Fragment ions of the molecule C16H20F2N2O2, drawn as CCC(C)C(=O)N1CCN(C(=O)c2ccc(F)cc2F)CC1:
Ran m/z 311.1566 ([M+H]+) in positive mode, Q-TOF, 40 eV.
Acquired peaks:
(113.020, 36) <C6H3F2+>
(141.015, 1000) <C7H3F2O+>
(184.058, 91) <C9H8F2NO+>
(210.073, 22) <C11H10F2NO+>
(227.099, 52) <C11H13F2N2O+>
CCS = 173.3
